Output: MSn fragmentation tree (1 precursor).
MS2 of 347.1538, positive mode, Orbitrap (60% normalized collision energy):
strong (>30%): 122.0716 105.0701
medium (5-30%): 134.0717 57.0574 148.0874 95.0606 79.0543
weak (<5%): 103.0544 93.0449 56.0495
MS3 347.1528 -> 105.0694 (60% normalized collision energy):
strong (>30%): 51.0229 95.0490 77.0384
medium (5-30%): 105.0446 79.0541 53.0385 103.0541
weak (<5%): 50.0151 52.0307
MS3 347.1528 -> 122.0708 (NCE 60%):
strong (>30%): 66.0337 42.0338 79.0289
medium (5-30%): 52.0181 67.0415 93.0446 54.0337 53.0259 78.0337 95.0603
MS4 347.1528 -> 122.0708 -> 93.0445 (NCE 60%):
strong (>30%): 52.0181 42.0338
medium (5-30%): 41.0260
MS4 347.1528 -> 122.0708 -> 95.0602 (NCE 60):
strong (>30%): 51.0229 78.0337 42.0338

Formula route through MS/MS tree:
C17H23N4O2S+ -(C9H14N4O2S)-> C8H9+
C17H23N4O2S+ -(C11H15NO2S)-> C6H8N3+ -(CH3N)-> C5H5N2+
C17H23N4O2S+ -(C11H15NO2S)-> C6H8N3+ -(CHN)-> C5H7N2+
Which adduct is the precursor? [M+H]+. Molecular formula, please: C17H22N4O2S. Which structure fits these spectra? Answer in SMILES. Cc1ccc(N2CC(N(C)S(=O)(=O)CCc3ccccc3)C2)nn1. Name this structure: N-methyl-N-[1-(6-methylpyridazin-3-yl)azetidin-3-yl]-2-phenylethane-1-sulfonamide.
